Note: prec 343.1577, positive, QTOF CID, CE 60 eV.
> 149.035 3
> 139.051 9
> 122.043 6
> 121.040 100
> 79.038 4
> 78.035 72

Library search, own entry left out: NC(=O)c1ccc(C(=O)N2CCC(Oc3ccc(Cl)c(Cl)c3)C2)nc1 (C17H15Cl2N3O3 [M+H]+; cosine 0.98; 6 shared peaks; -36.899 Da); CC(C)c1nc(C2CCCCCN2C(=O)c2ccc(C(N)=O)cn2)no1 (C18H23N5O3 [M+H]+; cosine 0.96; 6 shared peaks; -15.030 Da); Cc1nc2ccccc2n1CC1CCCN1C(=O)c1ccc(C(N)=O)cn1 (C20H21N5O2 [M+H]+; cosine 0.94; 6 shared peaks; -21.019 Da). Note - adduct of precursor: [M+H]+. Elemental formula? C18H19FN4O2. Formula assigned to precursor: C18H20FN4O2+. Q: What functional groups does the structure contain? amide, aniline nitrogen, benzene ring, pyridine, piperidine, aryl fluoride. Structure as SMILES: NC(=O)c1ccc(C(=O)N2CCC(Nc3ccccc3F)CC2)nc1.
